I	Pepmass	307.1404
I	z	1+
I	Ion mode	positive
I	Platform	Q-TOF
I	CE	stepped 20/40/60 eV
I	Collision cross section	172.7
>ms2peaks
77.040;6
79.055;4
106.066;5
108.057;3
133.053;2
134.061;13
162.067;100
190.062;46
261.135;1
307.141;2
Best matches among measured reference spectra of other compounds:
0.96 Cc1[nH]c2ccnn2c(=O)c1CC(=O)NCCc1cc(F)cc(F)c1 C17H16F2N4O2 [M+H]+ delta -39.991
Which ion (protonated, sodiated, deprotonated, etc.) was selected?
[M+H]+
Formula:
C14H18N4O4
Determine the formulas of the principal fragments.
190.062 C9H8N3O2+, 162.067 C8H8N3O+, 108.057 C5H6N3+
Structure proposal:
Cc1[nH]c2ccnn2c(=O)c1CC(=O)NC(C(=O)O)C(C)C
